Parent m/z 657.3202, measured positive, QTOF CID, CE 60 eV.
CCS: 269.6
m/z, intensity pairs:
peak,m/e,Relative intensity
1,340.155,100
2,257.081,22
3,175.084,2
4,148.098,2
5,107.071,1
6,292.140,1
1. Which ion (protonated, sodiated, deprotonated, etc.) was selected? [2M+Na]+
2. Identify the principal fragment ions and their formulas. 340.155 C16H20FN5NaO+; 257.081 C11H11FN4NaO+
3. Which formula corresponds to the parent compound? C16H20FN5O
4. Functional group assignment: amide; secondary amine; benzene ring; piperidine; aryl fluoride
5. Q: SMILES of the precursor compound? CN(Cc1ccccc1F)C(=O)c1cn(C2CCNCC2)nn1
